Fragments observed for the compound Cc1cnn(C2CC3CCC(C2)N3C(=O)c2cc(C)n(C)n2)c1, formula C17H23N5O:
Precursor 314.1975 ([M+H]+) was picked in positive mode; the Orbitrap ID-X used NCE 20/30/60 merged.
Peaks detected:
110.096 23
123.055 999
123.091 29
140.082 47
141.066 377
187.098 21
205.108 23
232.144 551
314.197 420
